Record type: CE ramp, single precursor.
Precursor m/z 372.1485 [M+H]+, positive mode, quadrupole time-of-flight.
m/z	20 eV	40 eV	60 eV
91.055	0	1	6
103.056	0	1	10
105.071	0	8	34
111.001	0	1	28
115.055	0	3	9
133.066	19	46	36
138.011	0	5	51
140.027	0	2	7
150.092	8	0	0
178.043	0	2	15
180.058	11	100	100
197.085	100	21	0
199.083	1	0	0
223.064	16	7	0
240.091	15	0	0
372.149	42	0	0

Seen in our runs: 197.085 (C10H14ClN2+) tops the low-energy scan, 180.058 (C10H11ClN+) tops the high-energy scan.
Assigned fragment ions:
240.091 C11H15ClN3O+, 223.064 C11H12ClN2O+, 197.085 C10H14ClN2+, 180.058 C10H11ClN+, 178.043 C10H9ClN+, 138.011 C7H5ClN+, 133.066 C9H9O+, 111.001 C6H4Cl+
Neutral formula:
C20H22ClN3O2
2D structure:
O=C(NC1CCN(c2cccc(Cl)c2)C1)NC1c2ccccc2CC1O
Molecule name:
1-[1-(3-chlorophenyl)pyrrolidin-3-yl]-3-[(1R,2S)-2-hydroxy-2,3-dihydro-1H-inden-1-yl]urea
